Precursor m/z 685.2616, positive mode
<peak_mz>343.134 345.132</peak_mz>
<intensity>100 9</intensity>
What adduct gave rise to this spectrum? [2M+H]+
Molecular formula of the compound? C16H18N6OS
Calculated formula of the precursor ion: C32H37N12O2S2+
Fragment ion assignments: 343.134 C16H19N6OS+
Instrument: Bruker timsTOF Pro 2
Collision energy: 20/40/60 eV combined
CCS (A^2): 243.0
